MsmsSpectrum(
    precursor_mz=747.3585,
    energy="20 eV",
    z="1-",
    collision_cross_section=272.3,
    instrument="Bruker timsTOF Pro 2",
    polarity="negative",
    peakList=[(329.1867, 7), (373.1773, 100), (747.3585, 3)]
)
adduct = [2M-H]-
formula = C20H26N2O5
smiles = CCOc1ccc(C(=O)N2CCC(NC(=O)C3(C(=O)O)CCC3)CC2)cc1
